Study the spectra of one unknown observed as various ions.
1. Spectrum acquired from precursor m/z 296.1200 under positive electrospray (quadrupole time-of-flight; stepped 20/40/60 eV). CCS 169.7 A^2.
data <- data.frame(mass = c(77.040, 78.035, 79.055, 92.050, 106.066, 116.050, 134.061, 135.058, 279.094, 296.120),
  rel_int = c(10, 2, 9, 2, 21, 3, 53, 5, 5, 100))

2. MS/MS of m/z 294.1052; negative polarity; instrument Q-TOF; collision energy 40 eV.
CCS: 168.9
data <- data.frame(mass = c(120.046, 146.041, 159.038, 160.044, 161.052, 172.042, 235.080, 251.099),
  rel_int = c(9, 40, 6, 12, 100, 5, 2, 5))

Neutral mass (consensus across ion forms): 295.1127 from 296.1200 as [M+H]+, 295.1125 from 294.1052 as [M-H]-
- Which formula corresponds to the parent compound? C17H14FN3O
- Identify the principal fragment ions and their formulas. from the [M+H]+ precursor, 279.094 C17H12FN2O+, 134.061 C8H8NO+, 116.050 C8H6N+, 106.066 C7H8N+
- Structure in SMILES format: NC(=O)c1cccc(CNc2ccnc3c(F)cccc23)c1
